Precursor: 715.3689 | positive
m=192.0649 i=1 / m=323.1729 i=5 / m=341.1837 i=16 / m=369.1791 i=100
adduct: [2M+Na]+
formula: C19H26N2O4
fragments: 369.1791 C19H26N2NaO4+; 341.1837 C18H26N2NaO3+; 323.1729 C18H24N2NaO2+
rdbe: 8
groups: amide; lactam; alcohol; methoxy; benzene ring
smiles: COc1ccccc1CN(C(=O)CN1CCCCC(O)C1=O)C1CC1
instrument: Bruker timsTOF Pro 2
collision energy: 60 eV
ccs: 258.4
